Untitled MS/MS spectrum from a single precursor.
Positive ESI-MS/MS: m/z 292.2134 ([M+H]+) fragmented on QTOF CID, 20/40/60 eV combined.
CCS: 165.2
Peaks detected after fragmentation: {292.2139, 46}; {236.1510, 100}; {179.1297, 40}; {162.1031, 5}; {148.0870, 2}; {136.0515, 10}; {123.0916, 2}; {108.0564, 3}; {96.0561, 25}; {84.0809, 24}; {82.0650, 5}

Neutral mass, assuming [M+H]+: 292.2134 - 1.0073 = 291.2061 Da.
Against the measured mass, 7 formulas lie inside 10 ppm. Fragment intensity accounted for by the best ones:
C15H25N5O +0.7 ppm, 100%
C13H30N3O2P -4.9 ppm, 78%
C14H29NO5 +5.3 ppm, 76%
C14H30ClN3O -5.6 ppm, 76%
Record: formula C15H25N5O; mass accuracy +0.7 ppm; RDBE 6; chosen by fragment support.
Formulas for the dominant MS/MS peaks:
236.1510 C11H18N5O+, loss of butene (C4H8)
179.1297 C9H15N4+, loss of C6H11NO
162.1031 C9H12N3+, loss of C6H14N2O
108.0564 C5H6N3+, loss of C10H20N2O
96.0561 C4H6N3+, loss of C11H20N2O
84.0809 C5H10N+, loss of C10H16N4O; tetrahydropyridinium (piperidine type)
82.0650 C5H8N+, loss of C10H18N4O
Here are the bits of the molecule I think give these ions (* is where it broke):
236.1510 *NCC(=O)N1CCC(Nc2cccnn2)CC1
179.1297 *N1CCC(Nc2cccnn2)CC1
162.1031 *CCC(CC*)Nc1cccnn1
108.0564 *C(*)Nc1cccnn1
Record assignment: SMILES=CC(C)(C)NCC(=O)N1CCC(Nc2cccnn2)CC1; formula=C15H25N5O
